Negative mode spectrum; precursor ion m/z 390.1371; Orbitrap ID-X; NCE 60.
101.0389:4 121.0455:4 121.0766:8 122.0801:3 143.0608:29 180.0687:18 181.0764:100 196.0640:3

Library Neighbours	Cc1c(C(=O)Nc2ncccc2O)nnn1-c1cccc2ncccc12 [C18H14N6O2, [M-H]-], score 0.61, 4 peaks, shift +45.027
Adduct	[M-H]-
Neutral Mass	391.1445
Formula	C21H18FN5O2
Precursor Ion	C21H17FN5O2-
Groups	amide; alcohol; benzene ring; pyridine; aryl fluoride
Smiles	Cc1c(C(=O)NC(CO)c2ccc(F)cc2)nnn1-c1cccc2cnccc12
